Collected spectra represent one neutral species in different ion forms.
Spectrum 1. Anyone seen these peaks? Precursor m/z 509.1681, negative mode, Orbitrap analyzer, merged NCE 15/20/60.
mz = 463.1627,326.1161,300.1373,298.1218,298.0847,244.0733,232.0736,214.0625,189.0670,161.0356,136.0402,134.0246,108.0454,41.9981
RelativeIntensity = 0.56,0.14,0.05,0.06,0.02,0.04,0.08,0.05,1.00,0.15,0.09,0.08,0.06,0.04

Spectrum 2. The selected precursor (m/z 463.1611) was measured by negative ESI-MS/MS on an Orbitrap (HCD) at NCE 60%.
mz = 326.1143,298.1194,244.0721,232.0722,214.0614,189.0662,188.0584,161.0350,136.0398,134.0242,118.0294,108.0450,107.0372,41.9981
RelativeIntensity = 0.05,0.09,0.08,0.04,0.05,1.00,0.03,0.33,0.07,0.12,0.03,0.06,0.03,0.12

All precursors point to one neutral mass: 464.1699 from 509.1681 as [M+HCOO]-; 464.1684 from 463.1611 as [M-H]-.
{"formula": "C24H24N4O6", "fragments": "from the [M-H]- precursor, 298.1194 C16H16N3O3-, 189.0662 C10H9N2O2-, 161.0350 C8H5N2O2-, 134.0242 C7H4NO2-, 41.9981 CNO-", "smiles": "CCn1c(=O)[nH]c2cc(C(=O)N3CCC(C(=O)Nc4ccc5c(c4)OCO5)CC3)ccc2c1=O"}
